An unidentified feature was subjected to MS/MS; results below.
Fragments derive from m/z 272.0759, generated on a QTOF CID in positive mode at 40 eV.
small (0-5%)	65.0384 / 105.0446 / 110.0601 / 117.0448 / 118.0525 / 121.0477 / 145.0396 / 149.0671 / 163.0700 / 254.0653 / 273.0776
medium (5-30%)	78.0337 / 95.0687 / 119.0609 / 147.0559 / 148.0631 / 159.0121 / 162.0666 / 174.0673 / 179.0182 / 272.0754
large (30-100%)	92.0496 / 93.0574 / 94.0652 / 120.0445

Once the [M+H]+ adduct is accounted for, M = 272.0759 - 1.0073 = 271.0686 Da.
25 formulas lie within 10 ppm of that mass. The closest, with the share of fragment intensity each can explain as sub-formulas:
C10H8F3N5O +2.0 ppm, 98%
C7H10ClN9O -3.9 ppm, 92%
C10H11F2N5S -6.3 ppm, 91%
C6H15FN5O2PS +6.7 ppm, 97%
C12H9N5O3 -7.1 ppm, 94%
Most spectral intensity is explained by C10H8F3N5O; it sits at +2.0 ppm with RDBE 8.
With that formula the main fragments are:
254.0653 C10H7F3N5+, loss of water (H2O)
179.0182 C4H2F3N4O+, loss of C6H7N
159.0121 C4HF2N4O+, loss of C6H8FN
120.0445 C7H6NO+, loss of C3H3F3N4
119.0609 C7H7N2+, loss of C3H2F3N3O
94.0652 C6H8N+, loss of C4HF3N4O
92.0496 C6H6N+, loss of C4H3F3N4O
78.0337 C5H4N+, loss of C5H5F3N4O
Compound: Cc1ccc(C(=O)Nc2nnc(C(F)(F)F)[nH]2)cn1; Formula: C10H8F3N5O
